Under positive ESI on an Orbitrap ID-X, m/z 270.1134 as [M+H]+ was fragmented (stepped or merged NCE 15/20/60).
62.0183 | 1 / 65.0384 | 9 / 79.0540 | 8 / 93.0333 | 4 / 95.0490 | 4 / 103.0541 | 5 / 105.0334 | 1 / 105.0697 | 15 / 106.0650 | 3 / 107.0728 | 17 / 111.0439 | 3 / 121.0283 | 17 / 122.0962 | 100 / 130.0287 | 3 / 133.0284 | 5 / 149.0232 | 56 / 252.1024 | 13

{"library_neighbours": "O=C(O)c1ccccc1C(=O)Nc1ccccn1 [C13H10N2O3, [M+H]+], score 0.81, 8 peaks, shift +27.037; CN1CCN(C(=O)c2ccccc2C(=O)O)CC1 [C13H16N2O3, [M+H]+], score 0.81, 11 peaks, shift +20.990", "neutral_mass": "269.1052", "formula": "C16H15NO3", "fragments": "252.1024 C16H14NO2+; 149.0232 C8H5O3+; 133.0284 C8H5O2+; 122.0962 C8H12N+; 121.0283 C7H5O2+; 107.0728 C7H9N+; 105.0697 C8H9+; 79.0540 C6H7+", "neutral_losses": "H2O (water) to 252.1024", "smiles": "Cc1cccc(C)c1NC(=O)c1ccccc1C(=O)O", "name": "Ftaxilide"}
